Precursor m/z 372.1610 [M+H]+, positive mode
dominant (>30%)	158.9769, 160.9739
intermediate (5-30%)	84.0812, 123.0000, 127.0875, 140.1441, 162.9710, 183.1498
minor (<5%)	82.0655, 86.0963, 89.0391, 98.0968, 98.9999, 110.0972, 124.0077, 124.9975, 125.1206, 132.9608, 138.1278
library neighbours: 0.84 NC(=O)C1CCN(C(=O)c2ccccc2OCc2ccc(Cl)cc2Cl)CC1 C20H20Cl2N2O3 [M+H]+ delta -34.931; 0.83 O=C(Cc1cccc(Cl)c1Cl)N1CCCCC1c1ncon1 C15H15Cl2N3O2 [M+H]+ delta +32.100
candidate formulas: C18H27Cl2N3O (+1.6 ppm), C21H25NO3S (-4.8 ppm), C14H19F2N7O3 (+5.3 ppm), C19H19F2N5O (-5.5 ppm), C16H25N3O5S (+6.0 ppm); 74 CHNOPSFCl formulas within 10 ppm
formula: C18H27Cl2N3O
name: 1-[(2,3-dichlorophenyl)methyl]-1-methyl-3-[1-(2-methylpropyl)piperidin-4-yl]urea
smiles: CC(C)CN1CCC(NC(=O)N(C)Cc2cccc(Cl)c2Cl)CC1
instrument: Bruker timsTOF Pro 2
collision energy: 60 eV
ccs: 186.5
